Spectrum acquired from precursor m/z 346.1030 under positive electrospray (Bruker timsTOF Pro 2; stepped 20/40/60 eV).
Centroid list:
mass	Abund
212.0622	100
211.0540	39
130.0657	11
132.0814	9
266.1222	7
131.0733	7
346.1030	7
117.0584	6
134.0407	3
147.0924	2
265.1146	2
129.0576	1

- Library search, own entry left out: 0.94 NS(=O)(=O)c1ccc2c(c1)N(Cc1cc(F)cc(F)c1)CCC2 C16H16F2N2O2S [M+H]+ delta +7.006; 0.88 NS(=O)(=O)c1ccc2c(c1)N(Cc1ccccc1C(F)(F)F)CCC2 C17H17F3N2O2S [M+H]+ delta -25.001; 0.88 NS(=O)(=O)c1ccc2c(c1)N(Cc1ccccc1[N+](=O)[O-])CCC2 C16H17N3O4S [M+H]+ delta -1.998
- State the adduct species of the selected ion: [M+H]+
- Anyone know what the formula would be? C17H16FN3O2S
- Assign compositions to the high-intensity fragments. 266.1222 C17H15FN2+; 134.0407 C8H5FN+; 131.0733 C9H9N+
- Can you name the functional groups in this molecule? aniline nitrogen; nitrile; sulfonamide; benzene ring; aryl fluoride
- Compound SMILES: N#Cc1ccc(CN2CCCc3ccc(S(N)(=O)=O)cc32)c(F)c1
